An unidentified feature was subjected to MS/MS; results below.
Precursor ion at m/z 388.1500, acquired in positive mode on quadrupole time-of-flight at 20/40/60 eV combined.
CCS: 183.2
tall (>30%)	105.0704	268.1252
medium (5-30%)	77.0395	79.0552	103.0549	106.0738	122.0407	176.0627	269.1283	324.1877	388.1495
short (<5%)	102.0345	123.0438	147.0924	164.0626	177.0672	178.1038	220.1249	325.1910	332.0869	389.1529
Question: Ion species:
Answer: [M+H]+
Question: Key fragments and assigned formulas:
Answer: 332.0869 C16H15FN3O2S+, 176.0627 C9H7FN3+, 105.0704 C8H9+
Question: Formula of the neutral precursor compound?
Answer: C20H22FN3O2S
Question: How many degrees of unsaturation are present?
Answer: 11
Question: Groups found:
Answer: benzene ring; aryl fluoride
Question: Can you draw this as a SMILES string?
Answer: c1cccc(-c2nnc(S(=O)(=O)Cc3ccccc3C)n2CC(C)C)c1F
